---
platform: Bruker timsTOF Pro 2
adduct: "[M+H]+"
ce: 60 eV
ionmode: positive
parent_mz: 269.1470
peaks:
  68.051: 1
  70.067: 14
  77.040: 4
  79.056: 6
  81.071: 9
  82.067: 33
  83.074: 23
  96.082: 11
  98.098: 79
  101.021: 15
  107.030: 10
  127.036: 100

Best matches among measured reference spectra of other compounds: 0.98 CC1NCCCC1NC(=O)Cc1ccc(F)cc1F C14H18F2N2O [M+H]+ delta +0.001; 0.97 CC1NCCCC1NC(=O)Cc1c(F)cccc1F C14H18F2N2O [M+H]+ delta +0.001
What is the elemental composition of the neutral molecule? C14H18F2N2O
Label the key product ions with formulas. 127.036 C7H5F2+; 98.098 C6H12N+; 82.067 C5H8N+
Neutral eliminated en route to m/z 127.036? C7H14N2O
Key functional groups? amide, secondary amine, benzene ring, piperidine, aryl fluoride
Best-matching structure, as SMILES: C1CNC(C)C(NC(=O)Cc2cccc(F)c2F)C1
